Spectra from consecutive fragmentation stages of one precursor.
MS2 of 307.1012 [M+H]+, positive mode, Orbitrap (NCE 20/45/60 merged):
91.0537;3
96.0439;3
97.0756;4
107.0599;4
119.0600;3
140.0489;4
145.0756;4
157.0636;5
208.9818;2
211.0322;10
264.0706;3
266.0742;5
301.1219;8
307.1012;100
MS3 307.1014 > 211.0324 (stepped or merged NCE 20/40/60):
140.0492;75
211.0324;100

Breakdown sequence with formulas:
C17H15N4S+ -(C5H8N2)-> C12H7N2S+
FORMULA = C17H14N4S
SMILES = Cc1cc(C)n(-c2ncnc3sc(-c4ccccc4)cc23)n1
